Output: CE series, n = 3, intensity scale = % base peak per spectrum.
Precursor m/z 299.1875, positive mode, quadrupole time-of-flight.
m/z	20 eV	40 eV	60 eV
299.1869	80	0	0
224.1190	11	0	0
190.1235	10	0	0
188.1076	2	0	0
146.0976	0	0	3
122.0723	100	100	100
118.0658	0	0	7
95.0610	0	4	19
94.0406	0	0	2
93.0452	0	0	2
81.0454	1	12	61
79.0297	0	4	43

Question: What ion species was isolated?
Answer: [M+H]+
Question: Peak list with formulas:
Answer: 224.1190 C14H14N3+, 122.0723 C6H8N3+, 81.0454 C4H5N2+, 79.0297 C4H3N2+
Question: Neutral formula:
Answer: C17H22N4O
Question: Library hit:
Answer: N-methyl-N-{[(2S,3S)-4-methyl-3-phenylmorpholin-2-yl]methyl}pyrazin-2-amine
Question: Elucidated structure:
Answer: CN(CC1OCCN(C)C1c1ccccc1)c1cnccn1
